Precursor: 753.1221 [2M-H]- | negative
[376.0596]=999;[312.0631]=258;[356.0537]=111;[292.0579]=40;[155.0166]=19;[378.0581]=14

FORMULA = C14H14F3N3O4S
PRECURSOR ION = C28H27F6N6O8S2-
GROUPS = carboxylic acid; sulfonamide; benzene ring; pyrazole; trifluoromethyl
NAME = 2-methyl-4-{[5-methyl-1-(2,2,2-trifluoroethyl)-1H-pyrazol-3-yl]sulfamoyl}benzoic acid
SMILES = Cc1cc(S(=O)(=O)Nc2cc(C)n(CC(F)(F)F)n2)ccc1C(=O)O
INSTRUMENT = Bruker timsTOF Pro 2
COLLISION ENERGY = 40 eV
CCS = 244.4
